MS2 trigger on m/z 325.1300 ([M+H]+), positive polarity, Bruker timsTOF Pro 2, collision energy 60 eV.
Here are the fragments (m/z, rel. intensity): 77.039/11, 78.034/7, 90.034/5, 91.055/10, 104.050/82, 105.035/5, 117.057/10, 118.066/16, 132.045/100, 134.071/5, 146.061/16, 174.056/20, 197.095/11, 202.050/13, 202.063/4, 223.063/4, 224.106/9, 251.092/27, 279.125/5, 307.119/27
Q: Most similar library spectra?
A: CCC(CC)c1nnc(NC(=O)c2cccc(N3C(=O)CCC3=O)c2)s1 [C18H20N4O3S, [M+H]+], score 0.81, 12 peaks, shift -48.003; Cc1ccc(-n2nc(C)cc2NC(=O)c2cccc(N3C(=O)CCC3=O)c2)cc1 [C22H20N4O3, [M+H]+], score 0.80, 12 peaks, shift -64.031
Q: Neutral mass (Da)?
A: 324.1222
Q: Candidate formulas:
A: C17H16N4O3 (+1.5 ppm), C17H24O2S2 (+2.9 ppm), C14H23ClF2N2S (-3.5 ppm), C10H13FN10O2 (+6.2 ppm); 51 CHNOPSFCl formulas within 10 ppm
Q: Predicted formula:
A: C17H16N4O3
Q: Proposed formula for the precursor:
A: C17H17N4O3+
Q: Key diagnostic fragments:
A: 105.035 = benzoyl; 77.039 = phenyl
Q: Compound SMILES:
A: O=C(Nc1cc2n(n1)CCC2)c1cccc(N2C(=O)CCC2=O)c1
